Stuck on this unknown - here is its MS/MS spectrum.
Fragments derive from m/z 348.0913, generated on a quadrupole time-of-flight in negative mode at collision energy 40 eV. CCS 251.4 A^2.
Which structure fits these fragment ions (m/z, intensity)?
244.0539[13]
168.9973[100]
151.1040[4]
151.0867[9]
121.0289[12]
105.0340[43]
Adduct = [M-H]-
Neutral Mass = 349.0984
Precursor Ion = C17H18NO5S-
Fragments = 168.9973 C7H5O3S-; 121.0289 C7H5O2-; 105.0340 C7H5O-
Formula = C17H19NO5S
Rdbe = 9
Groups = carboxylic acid; methoxy; aniline nitrogen; sulfonamide; benzene ring
Smiles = CCN(c1ccccc1)S(=O)(=O)c1cc(CC(=O)O)ccc1OC
